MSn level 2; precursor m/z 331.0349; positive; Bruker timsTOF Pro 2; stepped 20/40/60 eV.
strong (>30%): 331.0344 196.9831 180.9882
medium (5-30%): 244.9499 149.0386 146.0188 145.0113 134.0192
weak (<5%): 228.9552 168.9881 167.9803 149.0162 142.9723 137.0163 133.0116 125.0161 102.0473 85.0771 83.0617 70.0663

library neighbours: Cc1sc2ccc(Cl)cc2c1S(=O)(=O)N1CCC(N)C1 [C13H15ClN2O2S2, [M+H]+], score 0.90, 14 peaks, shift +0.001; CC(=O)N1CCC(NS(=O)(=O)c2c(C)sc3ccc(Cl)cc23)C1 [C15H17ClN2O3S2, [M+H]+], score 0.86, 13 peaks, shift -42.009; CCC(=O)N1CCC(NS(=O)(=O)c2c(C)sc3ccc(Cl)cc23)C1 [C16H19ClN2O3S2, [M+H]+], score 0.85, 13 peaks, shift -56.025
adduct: [M+H]+
formula: C13H15ClN2O2S2
fragments: 244.9499 C9H6ClO2S2+, 228.9552 C9H6ClOS2+, 167.9803 C8H5ClS+, 146.0188 C9H6S+, 145.0113 C9H5S+
groups: secondary amine, sulfonamide, benzene ring, pyrrolidine, thiophene, aryl chloride
smiles: Cc1sc2ccc(Cl)cc2c1S(=O)(=O)NC1CCNC1
